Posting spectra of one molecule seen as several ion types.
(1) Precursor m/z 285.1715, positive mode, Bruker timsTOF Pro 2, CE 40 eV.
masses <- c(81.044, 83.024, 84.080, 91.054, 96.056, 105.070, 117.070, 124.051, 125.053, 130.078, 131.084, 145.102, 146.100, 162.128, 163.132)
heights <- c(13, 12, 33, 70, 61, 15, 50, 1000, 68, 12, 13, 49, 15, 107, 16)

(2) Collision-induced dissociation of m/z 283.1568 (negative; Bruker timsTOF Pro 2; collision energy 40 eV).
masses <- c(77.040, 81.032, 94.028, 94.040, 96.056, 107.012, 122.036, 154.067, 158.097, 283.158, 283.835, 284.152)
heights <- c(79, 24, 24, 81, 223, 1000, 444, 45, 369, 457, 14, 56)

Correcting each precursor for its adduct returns 284.1642 from 285.1715 as [M+H]+, 284.1641 from 283.1568 as [M-H]-.
1. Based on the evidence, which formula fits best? C16H20N4O
2. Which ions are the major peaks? from the [M+H]+ precursor, 162.128 C11H16N+, 124.051 C5H6N3O+, 117.070 C9H9+, 96.056 C4H6N3+, 91.054 C7H7+
3. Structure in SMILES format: Cn1nccc1NC(=O)N1CCC(c2ccccc2)CC1
